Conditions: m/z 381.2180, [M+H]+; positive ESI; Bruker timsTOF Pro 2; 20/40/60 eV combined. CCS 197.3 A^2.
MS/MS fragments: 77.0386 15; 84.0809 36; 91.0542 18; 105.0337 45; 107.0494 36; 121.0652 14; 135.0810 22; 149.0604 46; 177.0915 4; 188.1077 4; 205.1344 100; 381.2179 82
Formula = C23H28N2O3
Smiles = CCOc1ccccc1CCC(=O)N1CCC(NC(=O)c2ccccc2)CC1
